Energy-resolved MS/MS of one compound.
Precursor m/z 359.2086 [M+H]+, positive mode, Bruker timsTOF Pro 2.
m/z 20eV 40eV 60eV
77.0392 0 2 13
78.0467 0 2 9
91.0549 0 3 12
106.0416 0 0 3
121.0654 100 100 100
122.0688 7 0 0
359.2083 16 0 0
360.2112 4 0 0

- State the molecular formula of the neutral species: C19H26N4O3
- Proposed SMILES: COc1ccc(CN2CCCN(c3cncc(OCCO)n3)CC2)cc1
